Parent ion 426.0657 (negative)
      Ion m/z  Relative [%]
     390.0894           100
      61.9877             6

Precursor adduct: [M+Cl]-. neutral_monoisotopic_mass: 391.0967. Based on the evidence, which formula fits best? C18H19Cl2N5O. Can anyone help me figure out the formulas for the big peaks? 390.0894 C18H18Cl2N5O-. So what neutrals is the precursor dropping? ClH (hydrogen chloride) to 390.0894. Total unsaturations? 11. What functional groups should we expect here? amide, benzene ring, indole, piperidine, aryl chloride. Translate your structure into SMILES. [nH]1c(C(=O)N2CCC(c3nncn3CC)CC2)cc2c(Cl)c(Cl)ccc12. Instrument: Orbitrap ID-X. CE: NCE 15%.
